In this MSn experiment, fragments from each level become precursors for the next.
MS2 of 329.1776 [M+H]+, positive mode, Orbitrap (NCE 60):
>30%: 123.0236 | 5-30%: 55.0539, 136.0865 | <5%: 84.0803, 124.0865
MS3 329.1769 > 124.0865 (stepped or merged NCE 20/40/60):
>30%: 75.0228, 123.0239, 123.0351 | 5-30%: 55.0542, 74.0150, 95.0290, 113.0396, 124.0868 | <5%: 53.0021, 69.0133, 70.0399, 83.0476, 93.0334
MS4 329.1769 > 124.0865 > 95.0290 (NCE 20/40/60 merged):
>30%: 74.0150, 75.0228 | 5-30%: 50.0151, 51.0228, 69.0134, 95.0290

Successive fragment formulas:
C18H22FN4O+ -(C12H12FNO)-> C6H10N3+
1. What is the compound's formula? C18H21FN4O
2. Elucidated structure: C1CCCN(C(=O)c2ccccc2F)C1c1nncn1CC1CC1
3. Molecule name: 2-[4-(CYCLOPROPYLMETHYL)-4H-1,2,4-TRIAZOL-3-YL]-1-(2-FLUOROBENZOYL)PIPERIDINE
